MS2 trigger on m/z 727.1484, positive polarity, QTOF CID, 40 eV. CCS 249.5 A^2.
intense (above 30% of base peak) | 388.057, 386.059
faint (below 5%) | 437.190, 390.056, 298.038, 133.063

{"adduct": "[2M+H]+", "formula": "C18H18ClNO3S", "smiles": "Cc1cc(C)cc(C(=O)N(C)C2CS(=O)(=O)c3ccc(Cl)cc32)c1"}
